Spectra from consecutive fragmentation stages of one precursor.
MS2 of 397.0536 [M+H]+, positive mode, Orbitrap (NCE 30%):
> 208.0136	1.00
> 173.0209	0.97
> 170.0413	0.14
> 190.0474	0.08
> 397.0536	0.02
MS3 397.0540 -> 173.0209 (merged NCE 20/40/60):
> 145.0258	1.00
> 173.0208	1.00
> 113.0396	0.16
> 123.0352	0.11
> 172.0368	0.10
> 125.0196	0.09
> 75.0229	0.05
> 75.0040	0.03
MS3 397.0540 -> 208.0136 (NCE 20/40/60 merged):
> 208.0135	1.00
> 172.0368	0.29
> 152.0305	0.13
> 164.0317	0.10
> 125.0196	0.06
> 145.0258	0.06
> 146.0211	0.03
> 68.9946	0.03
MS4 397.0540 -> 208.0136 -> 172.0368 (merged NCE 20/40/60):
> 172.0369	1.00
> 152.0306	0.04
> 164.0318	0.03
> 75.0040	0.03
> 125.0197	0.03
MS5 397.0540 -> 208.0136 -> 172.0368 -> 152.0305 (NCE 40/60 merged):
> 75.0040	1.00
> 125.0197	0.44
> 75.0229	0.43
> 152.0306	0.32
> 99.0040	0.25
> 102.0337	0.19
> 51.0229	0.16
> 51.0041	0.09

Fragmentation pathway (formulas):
C16H12ClF6N2O+ -(C8H8ClF3N2)-> C8H4F3O+
C16H12ClF6N2O+ -(C8H6F3NO)-> C8H6ClF3N+ -(ClH)-> C8H5F3N+ -(FH)-> C8H4F2N+
formula	C16H11ClF6N2O
class	Benzenoids > Benzene and substituted derivatives > Trifluoromethylbenzenes
smiles	O=C(NCCc1ncc(C(F)(F)F)cc1Cl)c1ccccc1C(F)(F)F
name	Fluopyram
